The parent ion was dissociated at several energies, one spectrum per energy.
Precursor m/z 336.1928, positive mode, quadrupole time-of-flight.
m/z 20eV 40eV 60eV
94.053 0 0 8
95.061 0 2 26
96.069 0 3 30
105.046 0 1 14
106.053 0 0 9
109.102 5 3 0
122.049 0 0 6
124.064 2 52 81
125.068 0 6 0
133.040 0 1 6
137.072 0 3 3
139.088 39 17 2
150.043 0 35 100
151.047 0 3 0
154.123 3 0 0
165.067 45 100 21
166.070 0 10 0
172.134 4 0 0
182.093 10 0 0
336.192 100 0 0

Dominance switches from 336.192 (C17H26N3O4+) to 150.043 (C7H6N2O2+) across the collision energy range.
- Which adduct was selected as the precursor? [M+H]+
- What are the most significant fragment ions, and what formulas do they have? 165.067 C8H9N2O2+; 150.043 C7H6N2O2+; 139.088 C7H11N2O+; 124.064 C6H8N2O+; 105.046 C6H5N2+; 96.069 C5H8N2+; 95.061 C5H7N2+
- What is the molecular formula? C17H25N3O4
- Structure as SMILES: COc1ncc(C)cc1NC(=O)NC(C)C1CC(C(=O)O)C1(C)C
